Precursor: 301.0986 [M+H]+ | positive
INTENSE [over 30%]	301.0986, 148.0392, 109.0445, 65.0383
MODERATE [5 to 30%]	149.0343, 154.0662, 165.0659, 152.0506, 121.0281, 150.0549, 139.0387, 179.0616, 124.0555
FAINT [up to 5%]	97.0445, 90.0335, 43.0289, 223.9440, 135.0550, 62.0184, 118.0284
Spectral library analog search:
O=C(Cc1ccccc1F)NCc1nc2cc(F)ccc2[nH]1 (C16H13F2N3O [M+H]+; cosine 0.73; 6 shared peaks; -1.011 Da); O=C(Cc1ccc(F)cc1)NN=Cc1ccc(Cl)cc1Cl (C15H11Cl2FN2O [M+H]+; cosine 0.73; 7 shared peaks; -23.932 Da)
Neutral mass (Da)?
300.0910
Formula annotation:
C16H13FN2O3
2D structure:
O=C(Cc1ccc(F)cc1)NN=Cc1ccc2c(c1)OCO2
MS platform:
Orbitrap ID-X
CE:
NCE 20/30/60 merged
